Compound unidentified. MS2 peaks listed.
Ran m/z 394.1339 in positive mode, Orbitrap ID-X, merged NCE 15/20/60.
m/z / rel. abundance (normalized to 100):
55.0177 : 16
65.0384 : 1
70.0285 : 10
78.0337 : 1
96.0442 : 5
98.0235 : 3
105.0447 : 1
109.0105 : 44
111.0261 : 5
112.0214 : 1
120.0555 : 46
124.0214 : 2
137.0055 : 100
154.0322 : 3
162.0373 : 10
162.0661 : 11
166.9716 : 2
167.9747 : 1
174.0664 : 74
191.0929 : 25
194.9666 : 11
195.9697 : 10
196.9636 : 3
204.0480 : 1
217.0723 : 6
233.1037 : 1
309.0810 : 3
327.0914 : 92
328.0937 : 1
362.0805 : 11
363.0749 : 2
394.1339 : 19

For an [M+H]+ ion, the uncharged species has mass 394.1339 - 1.0073 = 393.1266 Da.
Entry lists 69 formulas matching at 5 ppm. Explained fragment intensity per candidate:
C12H21ClFN9OS +1.0 ppm, 94%
C11H21FN9O2PS +1.4 ppm, 95%
C20H19N5O2S +1.7 ppm, 92%
Result: C20H19N5O2S (+1.7 ppm, RDBE 14). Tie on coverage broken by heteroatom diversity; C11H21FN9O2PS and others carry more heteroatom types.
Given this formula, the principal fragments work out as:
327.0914 C16H15N4O2S+, loss of C4H5N
191.0929 C9H11N4O+, loss of C11H9NOS
174.0664 C9H8N3O+, loss of C11H12N2OS
137.0055 C7H5OS+, loss of C13H15N5O
120.0555 C6H6N3+, loss of C14H14N2O2S
109.0105 C6H5S+, loss of C14H15N5O2
55.0177 C3H3O+, loss of C17H17N5OS
Explained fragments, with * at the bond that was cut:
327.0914 *C(CC(=O)NCCc1nc(-c2ccccn2)no1)c1ccsc1
191.0929 *NCCc1nc(-c2ccccn2)no1
174.0664 *CCc1nc(-c2ccccn2)no1
137.0055 *C(=O)CC(*)c1ccsc1
Result: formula C20H19N5O2S, SMILES O=C(CC(c1ccsc1)n1cccc1)NCCc1nc(-c2ccccn2)no1
